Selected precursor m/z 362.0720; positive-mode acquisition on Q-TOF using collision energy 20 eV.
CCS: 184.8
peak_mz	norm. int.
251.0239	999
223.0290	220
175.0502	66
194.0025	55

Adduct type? [M+H]+. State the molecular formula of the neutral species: C15H12FN5O3S. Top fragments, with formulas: 251.0239 C9H7N4O3S+. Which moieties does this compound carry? amide, thioether, benzene ring, pyrimidine, aryl fluoride. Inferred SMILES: Cc1nc2c(=O)[nH]c(SCC(=O)Nc3ccc(F)cc3)nc2nc1O.
